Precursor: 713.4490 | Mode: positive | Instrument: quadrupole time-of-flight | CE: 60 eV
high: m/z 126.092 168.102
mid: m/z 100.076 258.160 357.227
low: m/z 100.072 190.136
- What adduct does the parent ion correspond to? [2M+H]+
- Predicted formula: C20H28N4O2
- Which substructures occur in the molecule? amide, lactam, benzene ring, imidazole
- Proposed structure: c12cc(NC(=O)CC(C)N3CCCCC3=O)ccc1[nH]c(C(C)(C)C)n2
- Name: N-(2-tert-butyl-1H-1,3-benzodiazol-5-yl)-3-(2-oxopiperidin-1-yl)butanamide
